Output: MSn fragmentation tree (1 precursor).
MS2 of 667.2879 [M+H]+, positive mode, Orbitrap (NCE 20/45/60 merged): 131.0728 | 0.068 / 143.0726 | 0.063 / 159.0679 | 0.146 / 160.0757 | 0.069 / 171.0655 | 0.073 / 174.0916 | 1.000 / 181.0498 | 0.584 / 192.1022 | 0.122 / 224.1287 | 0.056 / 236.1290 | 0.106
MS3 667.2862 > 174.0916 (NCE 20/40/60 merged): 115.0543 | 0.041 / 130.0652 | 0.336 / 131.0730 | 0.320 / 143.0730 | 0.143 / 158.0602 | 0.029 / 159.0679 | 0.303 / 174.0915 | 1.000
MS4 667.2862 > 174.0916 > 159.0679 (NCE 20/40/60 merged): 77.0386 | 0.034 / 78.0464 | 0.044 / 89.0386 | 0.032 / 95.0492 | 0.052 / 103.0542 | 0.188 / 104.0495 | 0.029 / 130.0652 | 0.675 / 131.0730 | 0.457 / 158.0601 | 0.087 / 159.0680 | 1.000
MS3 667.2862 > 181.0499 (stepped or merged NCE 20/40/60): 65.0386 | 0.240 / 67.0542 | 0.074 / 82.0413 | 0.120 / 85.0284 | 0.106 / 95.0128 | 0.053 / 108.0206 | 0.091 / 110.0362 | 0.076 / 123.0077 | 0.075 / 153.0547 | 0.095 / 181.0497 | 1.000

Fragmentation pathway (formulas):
C35H43N2O11+ -(C24H31NO10)-> C11H12NO+ -(CH3)-> C10H9NO+
C35H43N2O11+ -(C26H34N2O7)-> C9H9O4+
Question: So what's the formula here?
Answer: C35H42N2O11
Question: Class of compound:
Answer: Alkaloids and derivatives / Yohimbine alkaloids
Question: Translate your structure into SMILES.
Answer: C(=O)(OC)C1C2CC3c4[nH]c5cc(OC)ccc5c4CCN3CC2CC(OC(=O)c2cc(OC)c(OC(=O)OCC)c(OC)c2)C1OC
Question: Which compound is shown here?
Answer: syrosingopine
